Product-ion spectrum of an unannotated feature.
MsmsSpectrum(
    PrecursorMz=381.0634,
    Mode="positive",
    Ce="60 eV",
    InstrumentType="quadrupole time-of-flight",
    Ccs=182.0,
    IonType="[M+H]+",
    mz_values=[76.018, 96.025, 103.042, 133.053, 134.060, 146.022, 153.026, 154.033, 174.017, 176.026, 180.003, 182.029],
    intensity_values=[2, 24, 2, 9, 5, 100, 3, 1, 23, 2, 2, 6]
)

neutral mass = 380.0555
precursor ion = C16H12F3N4O2S+
formula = C16H11F3N4O2S
rdbe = 12
smiles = COc1ccc(-c2nsc(NC(=O)c3cccnc3C(F)(F)F)n2)cc1
